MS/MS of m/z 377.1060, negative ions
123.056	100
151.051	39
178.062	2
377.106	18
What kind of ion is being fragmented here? [M-H]-. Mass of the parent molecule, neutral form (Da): 378.1140. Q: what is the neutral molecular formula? C17H16F2N4O4. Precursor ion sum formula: C17H15F2N4O4-. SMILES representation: COc1cc(-c2noc(Cn3cnc(C)c(C)c3=O)n2)ccc1OC(F)F. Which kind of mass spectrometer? Bruker timsTOF Pro 2. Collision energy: 20 eV. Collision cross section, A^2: 191.5.
